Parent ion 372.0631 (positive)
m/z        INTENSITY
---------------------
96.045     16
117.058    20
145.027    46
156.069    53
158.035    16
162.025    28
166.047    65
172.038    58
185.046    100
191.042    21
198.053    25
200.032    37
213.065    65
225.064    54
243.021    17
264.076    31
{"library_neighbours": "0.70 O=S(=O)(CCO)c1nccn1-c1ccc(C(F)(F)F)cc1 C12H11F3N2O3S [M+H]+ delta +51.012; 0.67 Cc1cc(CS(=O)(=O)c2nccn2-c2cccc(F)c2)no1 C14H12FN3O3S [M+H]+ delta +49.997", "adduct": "[M+H]+", "formula": "C15H12F3N3O3S", "fragments": "145.027 C7H4F3+", "groups": "sulfone; benzene ring; imidazole; trifluoromethyl", "smiles": "Cc1cc(CS(=O)(=O)c2nccn2-c2ccc(C(F)(F)F)cc2)no1", "instrument": "Bruker timsTOF Pro 2", "collision_energy": "60 eV", "ccs": "177.0"}
